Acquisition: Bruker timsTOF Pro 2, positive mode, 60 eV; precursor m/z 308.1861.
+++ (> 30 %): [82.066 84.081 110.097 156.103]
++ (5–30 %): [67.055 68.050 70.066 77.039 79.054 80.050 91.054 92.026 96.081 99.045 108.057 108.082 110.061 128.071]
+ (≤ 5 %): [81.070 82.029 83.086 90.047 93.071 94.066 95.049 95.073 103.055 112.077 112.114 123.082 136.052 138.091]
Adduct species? [M+H]+. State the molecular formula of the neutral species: C17H25NO4. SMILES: CCOC(=O)C1CCCN(CCOc2cccc(OC)c2)C1.
